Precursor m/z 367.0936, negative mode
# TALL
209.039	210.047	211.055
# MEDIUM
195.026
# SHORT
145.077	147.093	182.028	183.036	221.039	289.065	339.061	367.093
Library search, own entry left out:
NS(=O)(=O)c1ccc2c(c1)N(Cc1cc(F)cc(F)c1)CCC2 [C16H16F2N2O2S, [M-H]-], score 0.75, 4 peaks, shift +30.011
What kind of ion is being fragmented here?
[M-H]-
Candidate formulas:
C17H18F2N2O3S (+0.7 ppm), C13H22Cl2N4O4 (-2.5 ppm), C13H22F5O2PS (+2.8 ppm), C11H17FN4O9 (+7.9 ppm); 137 CHNOPSFCl formulas within 10 ppm
Neutral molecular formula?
C17H18F2N2O3S
Which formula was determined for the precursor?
C17H17F2N2O3S-
Identify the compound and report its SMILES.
NS(=O)(=O)c1ccc2c(c1)N(Cc1ccc(OC(F)F)cc1)CCC2
MS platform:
Bruker timsTOF Pro 2
Energy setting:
40 eV
Collision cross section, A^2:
180.6
